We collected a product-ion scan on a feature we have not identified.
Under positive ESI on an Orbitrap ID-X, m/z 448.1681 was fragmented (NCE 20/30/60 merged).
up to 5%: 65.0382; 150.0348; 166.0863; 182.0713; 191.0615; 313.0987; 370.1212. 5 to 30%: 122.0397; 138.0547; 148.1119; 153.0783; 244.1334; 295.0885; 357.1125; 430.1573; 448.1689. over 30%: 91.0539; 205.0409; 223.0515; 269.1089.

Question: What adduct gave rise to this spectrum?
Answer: [M+H]+
Question: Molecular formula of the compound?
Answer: C25H22FN3O4
Question: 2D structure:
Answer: COc1ccc(OC)c(NC(=O)c2nn(-c3ccc(F)cc3)cc2OCc2ccccc2)c1
